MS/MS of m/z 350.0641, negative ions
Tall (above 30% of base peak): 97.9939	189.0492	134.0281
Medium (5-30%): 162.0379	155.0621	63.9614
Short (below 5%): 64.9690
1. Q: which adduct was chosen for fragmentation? [M-H]-
2. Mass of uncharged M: 351.0711
3. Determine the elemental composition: C15H17N3O3S2
4. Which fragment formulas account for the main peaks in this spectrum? 189.0492 C10H9N2S-; 134.0281 C4H8NO2S-; 63.9614 O2S-
5. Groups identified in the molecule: sulfone, urea, benzene ring, thiazole
6. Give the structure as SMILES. c1cccc(Cc2cnc(NC(=O)N3CCS(=O)(=O)CC3)s2)c1
7. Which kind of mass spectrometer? Bruker timsTOF Pro 2
8. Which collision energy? 40 eV
9. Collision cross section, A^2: 199.3
